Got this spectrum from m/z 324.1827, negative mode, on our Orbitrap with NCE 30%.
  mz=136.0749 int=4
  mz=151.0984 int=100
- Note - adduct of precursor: [M-H]-
- So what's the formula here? C18H23N5O
- Which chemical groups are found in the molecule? urea; benzene ring
- Connectivity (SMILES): Cc1cc(NC(=O)NC2Cc3ccccc3C2C)c(N(C)C)nn1
- Name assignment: rac-1-[3-(dimethylamino)-6-methylpyridazin-4-yl]-3-[(1R,2S)-1-methyl-2,3-dihydro-1H-inden-2-yl]urea
